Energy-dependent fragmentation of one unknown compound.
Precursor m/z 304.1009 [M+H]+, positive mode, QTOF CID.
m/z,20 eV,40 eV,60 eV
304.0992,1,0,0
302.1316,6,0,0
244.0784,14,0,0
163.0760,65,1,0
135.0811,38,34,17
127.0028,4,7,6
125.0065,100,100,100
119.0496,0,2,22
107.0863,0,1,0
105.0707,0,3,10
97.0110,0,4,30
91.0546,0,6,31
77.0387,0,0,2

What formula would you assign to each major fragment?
244.0784 C14H14NOS+; 163.0760 C10H11O2+; 135.0811 C9H11O+; 125.0065 C6H5OS+; 119.0496 C8H7O+; 97.0110 C5H5S+; 91.0546 C7H7+
Molecular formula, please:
C16H17NO3S
Name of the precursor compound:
methyl 2-(4-methylphenyl)-2-[(5-methylthiophen-2-yl)formamido]acetate
SMILES:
COC(=O)C(NC(=O)c1ccc(C)s1)c1ccc(C)cc1
